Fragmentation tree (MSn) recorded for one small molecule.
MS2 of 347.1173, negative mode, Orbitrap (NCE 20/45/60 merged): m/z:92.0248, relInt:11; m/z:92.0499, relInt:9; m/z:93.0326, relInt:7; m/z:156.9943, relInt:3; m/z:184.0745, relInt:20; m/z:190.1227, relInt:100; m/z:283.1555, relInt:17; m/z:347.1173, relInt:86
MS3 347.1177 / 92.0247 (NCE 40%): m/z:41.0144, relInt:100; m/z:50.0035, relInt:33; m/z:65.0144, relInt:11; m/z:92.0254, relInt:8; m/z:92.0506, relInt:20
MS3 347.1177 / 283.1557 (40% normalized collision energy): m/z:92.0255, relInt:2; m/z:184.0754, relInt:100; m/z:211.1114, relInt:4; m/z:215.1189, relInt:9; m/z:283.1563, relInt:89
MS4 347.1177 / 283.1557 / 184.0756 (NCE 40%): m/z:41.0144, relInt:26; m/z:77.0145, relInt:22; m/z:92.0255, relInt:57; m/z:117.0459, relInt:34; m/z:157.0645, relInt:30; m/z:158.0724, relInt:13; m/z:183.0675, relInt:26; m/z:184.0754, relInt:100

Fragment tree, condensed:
C16H19N4O3S-, minus C12H17NO3S gives C4H2N3-
{"adduct": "[M-H]-", "formula": "C16H20N4O3S", "smiles": "n1cccnc1NS(=O)(=O)c1ccc(NC(=O)C(C)(C)CC)cc1"}
